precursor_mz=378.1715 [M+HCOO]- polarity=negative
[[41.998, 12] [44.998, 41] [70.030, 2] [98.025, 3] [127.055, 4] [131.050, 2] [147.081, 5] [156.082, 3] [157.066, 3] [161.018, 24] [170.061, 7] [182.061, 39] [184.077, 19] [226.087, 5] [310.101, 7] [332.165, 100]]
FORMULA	C22H23NO2
DIAGNOSTIC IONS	41.998 = cyanate
SMILES	CC(O)(CCc1ccccc1)CNC(=O)c1cccc2ccccc12
INSTRUMENT	Orbitrap ID-X, MSn scans merged into one pseudo-MS2
COLLISION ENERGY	NCE 15/20/40/60 merged
